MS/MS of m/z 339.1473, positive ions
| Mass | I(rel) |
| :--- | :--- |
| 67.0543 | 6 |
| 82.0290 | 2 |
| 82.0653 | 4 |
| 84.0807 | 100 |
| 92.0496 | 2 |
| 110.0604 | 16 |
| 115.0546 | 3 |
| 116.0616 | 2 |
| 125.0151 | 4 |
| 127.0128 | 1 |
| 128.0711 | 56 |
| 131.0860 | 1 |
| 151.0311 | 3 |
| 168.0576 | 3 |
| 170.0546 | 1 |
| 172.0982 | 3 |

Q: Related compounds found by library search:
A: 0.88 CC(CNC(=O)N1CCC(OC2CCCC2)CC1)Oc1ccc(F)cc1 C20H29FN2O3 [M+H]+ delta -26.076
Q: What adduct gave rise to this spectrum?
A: [M+H]+
Q: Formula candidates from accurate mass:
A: C17H23ClN2O3 (+0.9 ppm), C15H19FN4O4 (+2.9 ppm), C12H24Cl2N6O (+3.4 ppm), C12H21ClF2N6O (-9.8 ppm); 51 CHNOPSFCl formulas within 10 ppm
Q: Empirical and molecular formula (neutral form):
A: C17H23ClN2O3
Q: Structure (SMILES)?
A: O=C(NC1CC1c1cccc(Cl)c1)N1CCCC(OCCO)C1
Q: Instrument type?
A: Bruker timsTOF Pro 2
Q: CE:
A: 40 eV
Q: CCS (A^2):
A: 179.7
